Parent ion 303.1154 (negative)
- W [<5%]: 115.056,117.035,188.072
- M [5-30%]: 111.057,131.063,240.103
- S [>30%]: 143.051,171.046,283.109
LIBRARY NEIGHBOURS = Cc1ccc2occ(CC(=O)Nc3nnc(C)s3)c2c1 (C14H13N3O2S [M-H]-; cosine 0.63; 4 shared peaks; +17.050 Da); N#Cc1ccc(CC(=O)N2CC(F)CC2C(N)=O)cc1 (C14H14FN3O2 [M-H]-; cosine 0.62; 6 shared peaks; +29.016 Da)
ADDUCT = [M-H]-
FORMULA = C16H17FN2O3
FRAGMENTS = 283.109 C16H15N2O3-; 171.046 C11H7O2-; 143.051 C10H7O-; 131.063 C5H8FN2O-; 111.057 C5H7N2O-
SMILES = Cc1oc2ccccc2c1CC(=O)N1CC(F)CC1C(N)=O
NAME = (2S,4R)-4-fluoro-1-[2-(2-methyl-1-benzofuran-3-yl)acetyl]pyrrolidine-2-carboxamide
INSTRUMENT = Bruker timsTOF Pro 2
COLLISION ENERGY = 20/40/60 eV combined
CCS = 180.3
